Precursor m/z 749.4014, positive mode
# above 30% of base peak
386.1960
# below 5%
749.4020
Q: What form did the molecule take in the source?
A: [2M+Na]+
Q: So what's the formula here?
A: C21H25N5O
Q: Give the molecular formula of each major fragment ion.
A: 386.1960 C21H25N5NaO+
Q: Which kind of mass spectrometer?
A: Bruker timsTOF Pro 2
Q: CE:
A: 20/40/60 eV combined
Q: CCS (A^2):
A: 290.8
